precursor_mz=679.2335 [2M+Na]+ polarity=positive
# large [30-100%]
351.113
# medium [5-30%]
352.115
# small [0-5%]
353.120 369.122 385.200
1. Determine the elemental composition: C18H17FN2O3
2. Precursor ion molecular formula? C36H34F2N4NaO6+
3. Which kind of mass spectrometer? Bruker timsTOF Pro 2
4. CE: 20 eV
5. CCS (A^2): 263.8
